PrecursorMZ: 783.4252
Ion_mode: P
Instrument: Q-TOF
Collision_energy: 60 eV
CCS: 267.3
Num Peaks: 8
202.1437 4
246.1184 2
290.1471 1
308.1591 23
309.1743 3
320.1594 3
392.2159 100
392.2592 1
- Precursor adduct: [2M+H]+
- Based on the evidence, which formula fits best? C18H28F3N3O3
- Detected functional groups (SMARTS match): alcohol; tertiary amine; imidazole; trifluoromethyl
- Predicted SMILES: CN(CC(O)COC1CCOCC1)CC1CCc2nc(C(F)(F)F)cn2C1
